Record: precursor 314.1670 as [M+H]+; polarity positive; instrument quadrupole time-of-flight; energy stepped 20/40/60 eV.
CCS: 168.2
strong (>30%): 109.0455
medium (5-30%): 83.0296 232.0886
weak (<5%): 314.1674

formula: C18H20FN3O
smiles: O=C(c1cnccn1)N(Cc1ccccc1F)C1CCCCC1
